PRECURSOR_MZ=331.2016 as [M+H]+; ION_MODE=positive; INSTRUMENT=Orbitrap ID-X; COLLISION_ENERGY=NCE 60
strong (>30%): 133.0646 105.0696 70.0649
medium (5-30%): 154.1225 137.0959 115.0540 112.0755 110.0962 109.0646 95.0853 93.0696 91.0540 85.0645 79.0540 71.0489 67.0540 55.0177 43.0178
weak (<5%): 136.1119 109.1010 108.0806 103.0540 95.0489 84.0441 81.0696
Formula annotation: C19H26N2O3
Which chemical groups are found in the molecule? amide; alcohol; primary amine; benzene ring
Any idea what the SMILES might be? c1ccc2c(c1)C(NC(=O)C1(N)C3CCCOC3C1(C)C)C(O)C2
